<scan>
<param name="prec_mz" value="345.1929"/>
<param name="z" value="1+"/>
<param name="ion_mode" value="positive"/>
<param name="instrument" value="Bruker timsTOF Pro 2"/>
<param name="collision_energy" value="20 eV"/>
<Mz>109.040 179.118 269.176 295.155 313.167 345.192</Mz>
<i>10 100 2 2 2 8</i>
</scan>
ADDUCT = [M+H]+
CANDIDATE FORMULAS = C11H24N10OS (+0.3 ppm), C9H26FN8O3P (+2.0 ppm), C18H24N4O3 (+2.3 ppm), C10H29ClN8OS (-5.0 ppm), C18H27ClF2N2 (+7.4 ppm); 41 CHNOPSFCl formulas within 10 ppm
FORMULA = C18H24N4O3
FRAGMENTS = 179.118 C10H15N2O+, 109.040 C5H5N2O+
GROUPS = ester; amide; methoxy; pyridine; pyrazole
SMILES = O=C(OC)C(NC(=O)c1cnn(C(CC)CC)c1C)c1ccccn1
